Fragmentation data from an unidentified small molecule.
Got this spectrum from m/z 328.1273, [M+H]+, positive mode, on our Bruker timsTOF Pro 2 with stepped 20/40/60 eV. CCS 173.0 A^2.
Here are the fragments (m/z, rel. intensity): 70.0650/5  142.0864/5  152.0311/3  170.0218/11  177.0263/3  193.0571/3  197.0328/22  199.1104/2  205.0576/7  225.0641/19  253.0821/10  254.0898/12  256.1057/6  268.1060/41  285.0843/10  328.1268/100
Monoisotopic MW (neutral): 327.1195
Looking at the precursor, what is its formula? C15H17F3N3O2+
Dominant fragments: 268.1060 C13H13F3N3+; 225.0641 C11H8F3N2+; 197.0328 C9H4F3N2+
Ion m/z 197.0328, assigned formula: C9H4F3N2+
m/z 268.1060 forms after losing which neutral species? C2H4O2
Neutral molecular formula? C15H16F3N3O2
What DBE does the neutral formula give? 8
Functional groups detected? amide, methoxy, aniline nitrogen, nitrile, benzene ring, piperazine, trifluoromethyl
What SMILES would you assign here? COCC(=O)N1CCN(c2ccc(C#N)cc2C(F)(F)F)CC1
